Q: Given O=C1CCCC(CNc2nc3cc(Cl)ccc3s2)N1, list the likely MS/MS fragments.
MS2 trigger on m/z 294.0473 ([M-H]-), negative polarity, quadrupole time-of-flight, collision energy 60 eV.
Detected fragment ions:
81.975 : 3
113.014 : 2
118.983 : 46
145.994 : 40 <C7H2N2S->
151.005 : 3
167.968 : 4 <C7H3ClNS->
181.971 : 100 <C7H3ClN2S->
Collision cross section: 169.9
